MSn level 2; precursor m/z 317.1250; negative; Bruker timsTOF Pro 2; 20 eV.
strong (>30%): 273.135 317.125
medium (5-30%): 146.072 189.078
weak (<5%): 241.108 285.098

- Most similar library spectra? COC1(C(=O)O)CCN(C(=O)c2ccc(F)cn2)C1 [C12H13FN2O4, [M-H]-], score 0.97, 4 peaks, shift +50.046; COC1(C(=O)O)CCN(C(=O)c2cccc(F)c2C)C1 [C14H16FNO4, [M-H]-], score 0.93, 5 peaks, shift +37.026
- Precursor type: [M-H]-
- Mass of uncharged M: 318.1328
- Provide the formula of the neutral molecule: C15H18N4O4
- Assign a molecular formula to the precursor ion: C15H17N4O4-
- Major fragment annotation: 273.135 C14H17N4O2-; 241.108 C13H13N4O-; 189.078 C9H9N4O-; 146.072 C8H8N3-
- Translate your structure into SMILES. COC1(C(=O)O)CCN(C(=O)c2cnc3c(c2)c(C)nn3C)C1
- What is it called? 1-{1,3-dimethyl-1H-pyrazolo[3,4-b]pyridine-5-carbonyl}-3-methoxypyrrolidine-3-carboxylic acid
